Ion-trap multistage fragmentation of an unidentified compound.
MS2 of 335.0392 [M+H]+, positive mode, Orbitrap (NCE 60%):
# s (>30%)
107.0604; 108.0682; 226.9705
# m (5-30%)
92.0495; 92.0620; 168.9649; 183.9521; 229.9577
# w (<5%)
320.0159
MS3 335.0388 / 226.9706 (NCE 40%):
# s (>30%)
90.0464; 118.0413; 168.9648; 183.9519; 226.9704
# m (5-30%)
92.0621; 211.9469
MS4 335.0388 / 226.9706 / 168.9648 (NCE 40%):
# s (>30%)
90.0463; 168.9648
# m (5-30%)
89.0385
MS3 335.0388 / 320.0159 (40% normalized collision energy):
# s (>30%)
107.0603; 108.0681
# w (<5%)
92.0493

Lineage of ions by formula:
C15H16BrN2O2+, minus C6H8N2 gives C9H8BrO2+, minus C2H2O2 gives C7H6Br+
C15H16BrN2O2+, minus CH3 gives C14H13BrN2O2+
Q: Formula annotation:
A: C15H15BrN2O2
Q: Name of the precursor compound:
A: 5-bromo-2-methoxy-3-methyl-N-(3-pyridinylmethyl)benzamide
Q: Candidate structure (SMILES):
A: COc1c(C)cc(Br)cc1C(=O)NCc1cccnc1
